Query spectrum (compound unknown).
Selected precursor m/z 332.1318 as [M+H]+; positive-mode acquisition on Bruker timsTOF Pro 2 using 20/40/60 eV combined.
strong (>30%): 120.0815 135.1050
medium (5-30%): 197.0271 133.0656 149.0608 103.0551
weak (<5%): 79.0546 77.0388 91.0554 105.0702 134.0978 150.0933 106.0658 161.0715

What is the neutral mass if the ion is [M+H]+? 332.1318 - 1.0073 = 331.1245 Da.
Of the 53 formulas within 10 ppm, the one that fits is C18H21NO3S (+0.9 ppm, RDBE 9).
Breaking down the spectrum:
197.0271 C9H9O3S+, loss of C9H13N
135.1050 C9H13N+, loss of C9H9O3S
133.0656 C9H9O+, loss of C9H13NO2S
120.0815 C8H10N+, loss of C10H12O3S
103.0551 C8H7+, loss of C10H15NO3S
91.0554 C7H7+, loss of C11H15NO3S; benzyl/tropylium
79.0546 C6H7+, loss of C12H15NO3S
77.0388 C6H5+, loss of C12H17NO3S; phenyl
Pretty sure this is CCc1cccc(C)c1NS(=O)(=O)c1ccc2c(c1)CC(C)O2 - formula checks out as C18H21NO3S.
